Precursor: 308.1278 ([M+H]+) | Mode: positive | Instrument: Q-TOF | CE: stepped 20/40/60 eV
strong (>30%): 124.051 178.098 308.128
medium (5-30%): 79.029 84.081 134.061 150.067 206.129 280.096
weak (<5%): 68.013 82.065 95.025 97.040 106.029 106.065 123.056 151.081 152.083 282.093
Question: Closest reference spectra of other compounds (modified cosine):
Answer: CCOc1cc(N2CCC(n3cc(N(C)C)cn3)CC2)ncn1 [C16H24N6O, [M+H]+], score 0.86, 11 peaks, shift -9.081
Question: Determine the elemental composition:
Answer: C14H18ClN5O
Question: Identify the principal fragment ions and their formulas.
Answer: 280.096 C12H15ClN5O+, 206.129 C11H16N3O+, 178.098 C9H12N3O+, 150.067 C7H8N3O+, 124.051 C5H6N3O+, 95.025 C4H3N2O+, 84.081 C5H10N+, 79.029 C4H3N2+
Question: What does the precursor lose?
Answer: C2H4 (ethylene) to 280.096
Question: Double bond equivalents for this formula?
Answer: 8
Question: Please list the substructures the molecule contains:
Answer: piperidine; pyrazole; pyrimidine; aryl chloride
Question: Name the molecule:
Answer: 4-[4-(4-chloro-1H-pyrazol-1-yl)piperidin-1-yl]-6-ethoxypyrimidine
Question: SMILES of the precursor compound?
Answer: CCOc1cc(N2CCC(n3cc(Cl)cn3)CC2)ncn1
